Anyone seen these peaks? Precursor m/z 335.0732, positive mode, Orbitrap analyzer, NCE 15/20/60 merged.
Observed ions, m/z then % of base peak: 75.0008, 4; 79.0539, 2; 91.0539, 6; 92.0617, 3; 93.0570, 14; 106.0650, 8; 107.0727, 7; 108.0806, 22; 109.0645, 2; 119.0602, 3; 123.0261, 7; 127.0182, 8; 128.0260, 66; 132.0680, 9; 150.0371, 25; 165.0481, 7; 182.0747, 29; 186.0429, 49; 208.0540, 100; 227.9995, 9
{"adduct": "[M+H]+", "formula": "C15H15ClN4OS", "precursor_ion": "C15H16ClN4OS+", "fragments": "208.0540 C9H10N3OS+, 186.0429 C7H9ClN3O+, 128.0260 C6H7ClN+", "smiles": "Cc1ccc(NC(=S)NNC(=O)Nc2ccc(Cl)cc2)cc1"}
